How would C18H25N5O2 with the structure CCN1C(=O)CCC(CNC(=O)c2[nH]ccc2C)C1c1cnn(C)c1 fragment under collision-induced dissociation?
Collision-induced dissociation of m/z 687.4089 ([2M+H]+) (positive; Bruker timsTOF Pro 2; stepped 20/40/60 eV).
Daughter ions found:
[133.077,160];[163.087,38];[175.088,81];[208.145,561];[220.145,999];[344.209,880]
